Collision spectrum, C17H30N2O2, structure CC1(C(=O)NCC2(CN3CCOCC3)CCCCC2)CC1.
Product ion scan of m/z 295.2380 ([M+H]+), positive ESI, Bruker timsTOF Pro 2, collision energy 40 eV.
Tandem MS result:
{"msms": [[81.0709, 28, "C6H9+"], [83.0498, 986, "C5H7O+"], [88.0764, 39, "C4H10NO+"], [100.0763, 266, "C5H10NO+"], [109.1018, 219, "C8H13+"], [112.0763, 145, "C6H10NO+"], [196.1704, 244, "C12H22NO+"], [208.1705, 1000, "C13H22NO+"], [295.2387, 245, "C17H31N2O2+"]]}
CCS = 170.7
